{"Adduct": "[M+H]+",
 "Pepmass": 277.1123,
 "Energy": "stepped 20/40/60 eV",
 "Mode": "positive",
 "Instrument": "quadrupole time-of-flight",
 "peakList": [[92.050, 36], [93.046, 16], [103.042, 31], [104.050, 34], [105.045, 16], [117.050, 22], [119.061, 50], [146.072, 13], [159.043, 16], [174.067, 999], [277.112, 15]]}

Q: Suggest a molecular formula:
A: C13H16N4OS
Q: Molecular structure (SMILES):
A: Cn1ncc(C(=O)N2CCSCC2)c1-n1cccc1
